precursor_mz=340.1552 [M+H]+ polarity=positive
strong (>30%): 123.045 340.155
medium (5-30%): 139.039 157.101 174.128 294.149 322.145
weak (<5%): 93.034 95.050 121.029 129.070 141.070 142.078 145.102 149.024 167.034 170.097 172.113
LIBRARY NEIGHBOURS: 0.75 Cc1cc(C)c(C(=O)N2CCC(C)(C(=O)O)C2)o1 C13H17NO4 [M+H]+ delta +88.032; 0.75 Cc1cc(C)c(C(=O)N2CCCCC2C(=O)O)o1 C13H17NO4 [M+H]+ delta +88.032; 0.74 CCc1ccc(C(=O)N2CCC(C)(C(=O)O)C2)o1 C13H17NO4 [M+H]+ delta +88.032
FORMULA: C20H21NO4
SMILES: Cc1coc(CC(=O)O)c1C(=O)N1Cc2cccc3c2C(CCC3)C1
INSTRUMENT: Bruker timsTOF Pro 2
COLLISION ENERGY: stepped 20/40/60 eV
CCS: 181.1
